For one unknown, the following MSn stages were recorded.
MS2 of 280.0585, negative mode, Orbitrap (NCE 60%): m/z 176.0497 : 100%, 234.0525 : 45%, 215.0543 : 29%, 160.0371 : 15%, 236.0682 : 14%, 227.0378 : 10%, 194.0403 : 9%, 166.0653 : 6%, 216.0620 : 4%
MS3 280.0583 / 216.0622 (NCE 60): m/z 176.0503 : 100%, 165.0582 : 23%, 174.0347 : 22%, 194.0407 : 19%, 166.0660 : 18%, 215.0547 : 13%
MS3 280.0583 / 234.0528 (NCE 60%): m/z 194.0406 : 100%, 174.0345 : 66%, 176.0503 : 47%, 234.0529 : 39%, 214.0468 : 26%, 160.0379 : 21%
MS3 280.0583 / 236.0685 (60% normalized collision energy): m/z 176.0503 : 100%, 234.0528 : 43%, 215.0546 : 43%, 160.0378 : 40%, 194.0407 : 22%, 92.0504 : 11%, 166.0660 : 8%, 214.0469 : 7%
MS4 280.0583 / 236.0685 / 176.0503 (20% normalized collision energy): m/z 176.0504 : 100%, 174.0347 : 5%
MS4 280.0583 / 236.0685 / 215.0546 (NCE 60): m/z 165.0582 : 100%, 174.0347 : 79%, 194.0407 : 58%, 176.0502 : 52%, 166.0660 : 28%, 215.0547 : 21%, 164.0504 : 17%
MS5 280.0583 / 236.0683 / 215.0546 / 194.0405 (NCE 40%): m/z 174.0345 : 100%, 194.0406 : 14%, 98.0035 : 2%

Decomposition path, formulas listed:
C14H9F3NO2-, minus CHFO2 gives C13H8F2N-
C14H9F3NO2-, minus CH2O2 gives C13H7F3N-
C14H9F3NO2-, minus CO2 gives C13H9F3N-, minus F3H3 gives C13H6N-
C14H9F3NO2-, minus CO2 gives C13H9F3N-, minus FH2 gives C13H7F2N-, minus FH2 gives C13H5FN-
adduct: [M-H]-
formula: C14H10F3NO2
class: Benzenoids > Benzene and substituted derivatives > Benzoic acids and derivatives
name: flufenamic acid
smiles: c1cccc(C(=O)O)c1Nc1cccc(C(F)(F)F)c1
